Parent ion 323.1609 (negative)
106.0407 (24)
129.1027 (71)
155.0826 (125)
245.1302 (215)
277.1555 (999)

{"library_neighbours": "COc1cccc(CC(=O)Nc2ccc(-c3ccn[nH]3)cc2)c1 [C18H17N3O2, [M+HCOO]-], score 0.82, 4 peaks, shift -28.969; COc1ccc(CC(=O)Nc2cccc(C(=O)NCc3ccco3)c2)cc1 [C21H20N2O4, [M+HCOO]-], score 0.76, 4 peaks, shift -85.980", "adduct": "[M+HCOO]-", "formula": "C15H22N2O3", "neutral_losses": "CH2O2 (formic acid from the adduct) to 277.1555", "groups": "amide; methoxy; benzene ring", "smiles": "COc1ccccc1CC(=O)NCCNC(=O)C(C)C", "name": "N-{2-[2-(2-methoxyphenyl)acetamido]ethyl}-2-methylpropanamide", "instrument": "Bruker timsTOF Pro 2", "collision_energy": "20 eV", "ccs": "178.8"}
